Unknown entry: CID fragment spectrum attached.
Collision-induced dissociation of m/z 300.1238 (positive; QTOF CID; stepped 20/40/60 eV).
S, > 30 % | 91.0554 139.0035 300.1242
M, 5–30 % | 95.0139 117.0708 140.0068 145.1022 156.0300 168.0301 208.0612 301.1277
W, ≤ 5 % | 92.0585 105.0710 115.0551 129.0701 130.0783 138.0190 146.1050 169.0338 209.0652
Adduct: [M+H]+
Formula: C17H17NO4
Smiles: O=C(O)c1ccc(C(=O)N2CCCC2Cc2ccccc2)o1
